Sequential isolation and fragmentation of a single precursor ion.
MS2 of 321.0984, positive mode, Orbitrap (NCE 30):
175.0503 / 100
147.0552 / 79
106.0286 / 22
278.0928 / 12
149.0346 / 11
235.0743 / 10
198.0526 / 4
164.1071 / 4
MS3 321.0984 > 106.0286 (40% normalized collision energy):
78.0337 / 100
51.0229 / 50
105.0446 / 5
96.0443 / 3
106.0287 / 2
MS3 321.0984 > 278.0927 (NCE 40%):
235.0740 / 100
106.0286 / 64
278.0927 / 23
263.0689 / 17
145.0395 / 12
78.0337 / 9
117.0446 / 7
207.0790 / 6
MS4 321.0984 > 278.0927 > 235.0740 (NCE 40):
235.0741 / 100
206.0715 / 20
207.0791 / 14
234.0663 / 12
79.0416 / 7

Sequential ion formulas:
C17H13N4O3+ -(CHNO)-> C16H12N3O2+
- Fragmented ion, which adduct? [M+H]+
- Neutral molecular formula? C17H12N4O3
- SMILES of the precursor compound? COc1ccc(-c2noc(-c3cc(-c4cccnc4)on3)n2)cc1
